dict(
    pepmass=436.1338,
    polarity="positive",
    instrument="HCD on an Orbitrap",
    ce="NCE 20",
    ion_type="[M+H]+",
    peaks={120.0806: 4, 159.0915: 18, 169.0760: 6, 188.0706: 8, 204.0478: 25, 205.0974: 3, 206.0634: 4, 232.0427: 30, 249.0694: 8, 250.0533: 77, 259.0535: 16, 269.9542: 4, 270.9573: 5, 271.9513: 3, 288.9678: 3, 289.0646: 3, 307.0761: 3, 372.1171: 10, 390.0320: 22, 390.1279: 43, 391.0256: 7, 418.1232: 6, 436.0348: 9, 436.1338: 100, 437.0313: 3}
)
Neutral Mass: 435.1253
Precursor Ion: C23H22N3O4S+
Fragments: 390.1279 C22H20N3O2S+; 232.0427 C12H10NO2S+; 204.0478 C11H10NOS+
Neutral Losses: CH2O2 (formic acid (or H2O + CO)) to 390.1279
Diagnostic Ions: 159.0915 = tryptophan immonium
Formula: C23H21N3O4S
Rdbe: 15
Groups: carboxylic acid; amide; methoxy; benzene ring; indole; thiazole
Smiles: COc1ccc(-c2nc(CC(=O)NC(Cc3c[nH]c4ccccc34)C(=O)O)cs2)cc1
